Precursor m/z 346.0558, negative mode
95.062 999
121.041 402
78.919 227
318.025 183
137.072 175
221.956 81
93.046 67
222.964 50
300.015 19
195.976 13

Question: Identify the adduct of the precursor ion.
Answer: [M-H]-
Question: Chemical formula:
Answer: C16H18BrN3O
Question: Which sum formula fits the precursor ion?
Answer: C16H17BrN3O-
Question: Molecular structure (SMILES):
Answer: Cc1cc(CC(=O)NC2(c3ccc(Br)cc3)CCC2)n[nH]1
Question: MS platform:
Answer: Bruker timsTOF Pro 2
Question: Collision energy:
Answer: 40 eV
Question: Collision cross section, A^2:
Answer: 178.6
